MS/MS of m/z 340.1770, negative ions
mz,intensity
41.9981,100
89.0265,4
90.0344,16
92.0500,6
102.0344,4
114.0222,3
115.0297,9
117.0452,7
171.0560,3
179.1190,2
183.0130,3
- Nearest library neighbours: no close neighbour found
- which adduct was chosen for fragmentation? [M-H]-
- Which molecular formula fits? C18H23N5O2
- What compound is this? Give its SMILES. Cn1nnc2cc(C(=O)NC3CC(=O)N(C4CCCCC4)C3)ccc21
- Which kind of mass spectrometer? Orbitrap ID-X
- Energy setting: NCE 60
